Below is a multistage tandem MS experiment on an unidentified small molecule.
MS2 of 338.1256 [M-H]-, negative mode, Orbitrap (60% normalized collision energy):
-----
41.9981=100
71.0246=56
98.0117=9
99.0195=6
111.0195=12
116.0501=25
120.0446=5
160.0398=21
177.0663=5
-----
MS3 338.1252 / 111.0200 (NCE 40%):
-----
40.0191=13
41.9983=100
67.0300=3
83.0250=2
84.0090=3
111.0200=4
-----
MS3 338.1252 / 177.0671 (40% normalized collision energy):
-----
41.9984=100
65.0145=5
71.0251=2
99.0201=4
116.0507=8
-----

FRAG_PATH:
C17H16N5O3-, minus C13H13N3O gives C4H3N2O2-
C17H16N5O3-, minus C8H7N3O gives C9H9N2O2-
Formula	C17H17N5O3
Smiles	Cn1cccc1-c1noc(CNC(=O)CNC(=O)c2ccccc2)n1
